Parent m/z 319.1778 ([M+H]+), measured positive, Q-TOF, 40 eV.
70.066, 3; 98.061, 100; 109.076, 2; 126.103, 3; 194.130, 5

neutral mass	318.1692
formula	C16H22N4O3
diagnostic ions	70.066 = pyrrolinium (proline/pyrrolidine immonium)
smiles	CN1C(=O)CCC1C(=O)N1CCC(c2noc(C3CC3)n2)CC1
name	5-[4-(5-cyclopropyl-1,2,4-oxadiazol-3-yl)piperidine-1-carbonyl]-1-methylpyrrolidin-2-one
